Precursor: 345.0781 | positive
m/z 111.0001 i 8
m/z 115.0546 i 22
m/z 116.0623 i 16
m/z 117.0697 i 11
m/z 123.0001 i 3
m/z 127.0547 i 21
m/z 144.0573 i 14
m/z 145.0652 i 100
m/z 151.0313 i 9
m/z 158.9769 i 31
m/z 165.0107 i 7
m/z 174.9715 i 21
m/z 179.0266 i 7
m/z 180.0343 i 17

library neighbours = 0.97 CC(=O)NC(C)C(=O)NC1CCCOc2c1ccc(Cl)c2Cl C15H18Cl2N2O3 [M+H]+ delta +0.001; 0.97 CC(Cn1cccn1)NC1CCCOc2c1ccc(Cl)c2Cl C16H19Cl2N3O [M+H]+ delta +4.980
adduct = [M+H]+
formula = C15H18Cl2N2O3
fragments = 174.9715 C7H5Cl2O+, 158.9769 C7H5Cl2+, 145.0652 C10H9O+
smiles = c12ccc(Cl)c(Cl)c1OCCCC2NC(=O)CNC(=O)CC
name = N-{[(8,9-dichloro-2,3,4,5-tetrahydro-1-benzoxepin-5-yl)carbamoyl]methyl}propanamide
instrument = Bruker timsTOF Pro 2
collision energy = 60 eV
ccs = 182.5
